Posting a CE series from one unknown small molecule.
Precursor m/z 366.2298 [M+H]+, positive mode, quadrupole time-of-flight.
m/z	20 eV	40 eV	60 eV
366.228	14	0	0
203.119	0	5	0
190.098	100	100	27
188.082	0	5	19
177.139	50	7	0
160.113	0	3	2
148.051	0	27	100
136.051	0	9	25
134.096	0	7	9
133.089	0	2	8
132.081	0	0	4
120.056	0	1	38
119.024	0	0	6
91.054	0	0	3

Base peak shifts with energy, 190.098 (C10H12N3O+) first, then 148.051 (C7H6N3O+) at the top of the ramp.
- Assign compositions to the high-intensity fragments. 190.098 C10H12N3O+, 188.082 C10H10N3O+, 177.139 C11H17N2+, 148.051 C7H6N3O+, 136.051 C6H6N3O+, 120.056 C6H6N3+
- Chemical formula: C21H27N5O
- What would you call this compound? 4-methyl-2-phenyl-N-[2-(pyrrolidin-1-yl)pyridin-3-yl]piperazine-1-carboxamide
- Structure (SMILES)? CN1CCN(C(=O)Nc2cccnc2N2CCCC2)C(c2ccccc2)C1
